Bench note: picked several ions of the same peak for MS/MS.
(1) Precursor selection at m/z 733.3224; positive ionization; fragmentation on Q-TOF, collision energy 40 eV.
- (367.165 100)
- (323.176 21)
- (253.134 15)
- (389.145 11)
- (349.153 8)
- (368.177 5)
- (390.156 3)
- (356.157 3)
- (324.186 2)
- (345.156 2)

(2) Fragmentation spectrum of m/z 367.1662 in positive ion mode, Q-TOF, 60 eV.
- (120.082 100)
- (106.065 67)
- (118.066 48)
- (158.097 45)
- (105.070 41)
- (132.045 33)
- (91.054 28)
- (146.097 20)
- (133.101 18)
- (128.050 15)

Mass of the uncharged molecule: 366.1576 from 733.3224 as [2M+H]+, 366.1589 from 367.1662 as [M+H]+.
FORMULA	C21H22N2O4
FRAGMENTS	from the [M+H]+ precursor, 158.097 C11H12N+, 120.082 C8H10N+, 118.066 C8H8N+, 106.065 C7H8N+, 105.070 C8H9+
SMILES	CC(C)(C(=O)O)C(=O)Nc1ccc(CC(=O)N2CCc3ccccc32)cc1
